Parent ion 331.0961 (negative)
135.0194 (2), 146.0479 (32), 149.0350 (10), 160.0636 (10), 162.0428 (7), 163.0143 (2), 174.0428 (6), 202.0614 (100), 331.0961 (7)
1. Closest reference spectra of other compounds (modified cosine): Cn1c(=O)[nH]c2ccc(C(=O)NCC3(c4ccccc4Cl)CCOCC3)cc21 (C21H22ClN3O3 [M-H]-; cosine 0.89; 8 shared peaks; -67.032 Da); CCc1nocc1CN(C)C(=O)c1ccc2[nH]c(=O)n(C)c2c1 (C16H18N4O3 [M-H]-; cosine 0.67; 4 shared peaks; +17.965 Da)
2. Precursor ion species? [M-H]-
3. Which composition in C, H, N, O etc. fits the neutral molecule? C16H17ClN4O2
4. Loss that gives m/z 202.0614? C6H8ClN
5. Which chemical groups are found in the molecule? amide; benzene ring; imidazole; aryl chloride
6. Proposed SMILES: CN(Cc1cc(Cl)cn1C)C(=O)c1ccc2[nH]c(=O)n(C)c2c1
7. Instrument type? Orbitrap ID-X
8. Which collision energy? 45% (normalized)
